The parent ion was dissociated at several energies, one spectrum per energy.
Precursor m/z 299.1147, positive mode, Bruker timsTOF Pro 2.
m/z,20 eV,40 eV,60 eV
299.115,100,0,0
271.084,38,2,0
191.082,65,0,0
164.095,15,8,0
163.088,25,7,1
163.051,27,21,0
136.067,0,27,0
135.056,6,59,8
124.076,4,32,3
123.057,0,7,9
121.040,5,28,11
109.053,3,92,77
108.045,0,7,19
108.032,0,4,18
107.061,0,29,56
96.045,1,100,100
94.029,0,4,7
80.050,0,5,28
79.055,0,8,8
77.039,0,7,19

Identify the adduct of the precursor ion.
[M+H]+
Propose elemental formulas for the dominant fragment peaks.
271.084 C13H11N4O3+, 164.095 C9H12N2O+, 163.088 C9H11N2O+, 135.056 C7H7N2O+, 121.040 C6H5N2O+, 108.032 C5H4N2O+, 107.061 C6H7N2+
Formula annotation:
C15H14N4O3
Structure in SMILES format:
O=c1cc(C2CCC2)ncn1Cc1nc(-c2ccco2)no1
